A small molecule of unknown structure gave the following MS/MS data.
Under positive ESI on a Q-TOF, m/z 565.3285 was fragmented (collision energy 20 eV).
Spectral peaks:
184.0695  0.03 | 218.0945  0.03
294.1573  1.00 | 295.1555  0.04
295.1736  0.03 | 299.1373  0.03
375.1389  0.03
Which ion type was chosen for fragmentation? [2M+Na]+. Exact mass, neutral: 271.1685. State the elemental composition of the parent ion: C32H42N6NaO2+. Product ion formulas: 294.1573 C16H21N3NaO+. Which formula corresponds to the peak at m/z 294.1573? C16H21N3NaO+. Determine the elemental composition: C16H21N3O. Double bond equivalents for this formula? 8. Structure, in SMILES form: Cc1ccc(NC(=O)CCn2nc(C)c(C)c2C)cc1.
